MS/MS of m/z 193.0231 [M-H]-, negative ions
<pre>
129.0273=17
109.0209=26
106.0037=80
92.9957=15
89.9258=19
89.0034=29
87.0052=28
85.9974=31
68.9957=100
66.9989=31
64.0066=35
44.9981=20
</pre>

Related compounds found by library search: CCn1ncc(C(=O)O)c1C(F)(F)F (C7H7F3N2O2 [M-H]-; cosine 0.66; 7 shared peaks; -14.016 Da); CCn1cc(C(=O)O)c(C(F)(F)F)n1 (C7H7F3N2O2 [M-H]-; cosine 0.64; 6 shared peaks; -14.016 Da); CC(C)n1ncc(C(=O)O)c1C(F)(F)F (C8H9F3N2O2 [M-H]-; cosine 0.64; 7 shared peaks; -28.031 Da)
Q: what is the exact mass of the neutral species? 194.0303
Molecular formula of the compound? C6H5F3N2O2
Give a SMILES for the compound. Cn1ncc(C(=O)O)c1C(F)(F)F
Which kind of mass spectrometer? Orbitrap ID-X
Energy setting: 60% (normalized)
